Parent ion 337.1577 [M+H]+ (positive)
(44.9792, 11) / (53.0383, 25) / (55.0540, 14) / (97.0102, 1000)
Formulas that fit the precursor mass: C15H26F2N2S2 (-0.4 ppm), C17H24N2O3S (-1.0 ppm), C25H20O (-3.0 ppm), C19H25ClO3 (+3.6 ppm), C14H25FN2O4S (-4.4 ppm); 24 CHNOPSFCl formulas within 5 ppm
Formula: C17H24N2O3S
Fragmentation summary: 97.0102 C5H5S+
In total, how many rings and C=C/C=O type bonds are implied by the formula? 7
Best-matching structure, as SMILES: c1ccc(CN2C(=O)COCC2C(=O)NC2CCCCC2C)s1
Which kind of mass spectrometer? Orbitrap ID-X
Collision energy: NCE 60
